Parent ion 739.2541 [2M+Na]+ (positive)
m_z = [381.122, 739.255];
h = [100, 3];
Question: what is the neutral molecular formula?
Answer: C22H18N2O3
Question: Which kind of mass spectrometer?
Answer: Bruker timsTOF Pro 2
Question: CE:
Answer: 20 eV
Question: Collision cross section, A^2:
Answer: 260.4
